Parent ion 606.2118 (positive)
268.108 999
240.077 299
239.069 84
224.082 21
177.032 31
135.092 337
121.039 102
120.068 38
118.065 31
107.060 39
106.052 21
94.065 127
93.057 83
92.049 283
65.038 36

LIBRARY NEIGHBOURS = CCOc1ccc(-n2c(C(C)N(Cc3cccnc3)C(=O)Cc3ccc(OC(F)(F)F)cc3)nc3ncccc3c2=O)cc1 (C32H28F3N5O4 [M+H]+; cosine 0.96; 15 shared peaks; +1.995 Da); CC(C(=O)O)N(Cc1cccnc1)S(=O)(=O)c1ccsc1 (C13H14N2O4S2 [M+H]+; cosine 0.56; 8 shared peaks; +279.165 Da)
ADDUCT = [M+H]+
FORMULA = C32H27F4N5O3
FRAGMENTS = 268.108 C15H14N3O2+; 240.077 C13H10N3O2+; 135.092 C8H11N2+
SMILES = CCOc1ccc(-n2c(C(C)N(Cc3cccnc3)C(=O)Cc3ccc(F)c(C(F)(F)F)c3)nc3ncccc3c2=O)cc1
INSTRUMENT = Orbitrap ID-X
COLLISION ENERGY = NCE 60
